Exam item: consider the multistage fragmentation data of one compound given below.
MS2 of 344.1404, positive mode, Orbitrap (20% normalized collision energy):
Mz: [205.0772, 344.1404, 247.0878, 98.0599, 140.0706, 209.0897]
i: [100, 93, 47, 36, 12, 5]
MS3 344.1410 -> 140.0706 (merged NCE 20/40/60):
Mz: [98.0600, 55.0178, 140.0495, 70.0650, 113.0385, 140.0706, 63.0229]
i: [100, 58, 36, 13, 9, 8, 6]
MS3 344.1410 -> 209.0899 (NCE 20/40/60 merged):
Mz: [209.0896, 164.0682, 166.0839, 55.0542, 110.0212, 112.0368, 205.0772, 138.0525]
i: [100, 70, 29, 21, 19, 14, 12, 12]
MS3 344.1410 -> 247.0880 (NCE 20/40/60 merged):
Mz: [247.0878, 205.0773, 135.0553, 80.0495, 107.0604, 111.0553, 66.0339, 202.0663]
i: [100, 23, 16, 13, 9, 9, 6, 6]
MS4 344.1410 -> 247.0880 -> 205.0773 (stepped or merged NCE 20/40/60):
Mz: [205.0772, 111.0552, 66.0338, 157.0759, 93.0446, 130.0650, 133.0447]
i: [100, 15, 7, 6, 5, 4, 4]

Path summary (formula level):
C18H19FN3O3+ -(C11H9FN2O)-> C7H10NO2+
C18H19FN3O3+ -(C5H7NO)-> C13H12FN2O2+ -(C2H2O)-> C11H10FN2O+
{"adduct": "[M+H]+", "formula": "C18H18FN3O3", "smiles": "O=C(CC1CCCC(=O)N1)Nc1ccc(Oc2ccccc2F)nc1"}
